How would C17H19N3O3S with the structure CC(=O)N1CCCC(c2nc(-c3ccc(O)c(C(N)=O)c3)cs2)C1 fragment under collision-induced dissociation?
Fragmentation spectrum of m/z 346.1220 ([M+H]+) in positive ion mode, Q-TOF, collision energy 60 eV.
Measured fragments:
258.059/100 = C14H12NO2S+ | 214.069/79 = C13H12NS+ | 230.064/69 = C13H12NOS+ | 242.064/41 = C14H12NOS+ | 270.059/38 = C15H12NO2S+
121.011/36 = C7H5S+ | 202.069/31 = C12H12NS+ | 227.040/25 = C13H9NOS+
